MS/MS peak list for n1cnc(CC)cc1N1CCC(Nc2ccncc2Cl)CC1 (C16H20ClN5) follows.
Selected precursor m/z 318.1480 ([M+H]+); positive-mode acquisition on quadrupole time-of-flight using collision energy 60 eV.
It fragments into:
80.0495 (10, C5H6N+), 94.0536 (9, C5H6N2+), 107.0603 (19, C6H7N2+), 108.0680 (42, C6H8N2+), 121.0635 (12, C6H7N3+), 135.0915 (10, C8H11N2+), 136.0873 (100, C7H10N3+), 147.0937 (8), 148.0865 (18, C8H10N3+), 162.1028 (28, C9H12N3+), 176.1176 (18, C10H14N3+), 190.1336 (34, C11H16N3+)
CCS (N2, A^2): 183.4
